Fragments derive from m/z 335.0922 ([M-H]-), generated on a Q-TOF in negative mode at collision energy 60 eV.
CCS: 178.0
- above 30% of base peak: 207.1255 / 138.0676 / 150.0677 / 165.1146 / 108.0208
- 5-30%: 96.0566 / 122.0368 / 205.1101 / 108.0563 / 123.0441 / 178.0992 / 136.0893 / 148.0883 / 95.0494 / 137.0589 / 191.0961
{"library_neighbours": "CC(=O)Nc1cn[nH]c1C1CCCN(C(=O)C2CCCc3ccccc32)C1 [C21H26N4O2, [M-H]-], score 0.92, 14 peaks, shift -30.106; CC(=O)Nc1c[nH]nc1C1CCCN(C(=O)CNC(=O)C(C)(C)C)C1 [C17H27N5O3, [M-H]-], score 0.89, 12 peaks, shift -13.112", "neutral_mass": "336.0989", "formula": "C15H17ClN4O3", "rdbe": "9", "smiles": "CC(=O)Nc1c[nH]nc1C1CCCN(C(=O)c2ccc(Cl)o2)C1"}
